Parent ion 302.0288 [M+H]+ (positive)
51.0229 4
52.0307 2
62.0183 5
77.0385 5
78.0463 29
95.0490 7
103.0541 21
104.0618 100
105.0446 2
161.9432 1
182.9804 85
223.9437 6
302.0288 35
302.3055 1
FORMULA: C14H12BrN3
FRAGMENTS: 182.9804 C8H8Br+, 104.0618 C8H8+, 103.0541 C8H7+, 78.0463 C6H6+, 77.0385 C6H5+
SMILES: N#Cc1cccnc1NCCc1ccc(Br)cc1
INSTRUMENT: Orbitrap ID-X, MSn scans merged into one pseudo-MS2
COLLISION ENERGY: stepped or merged NCE 20/30/40/60
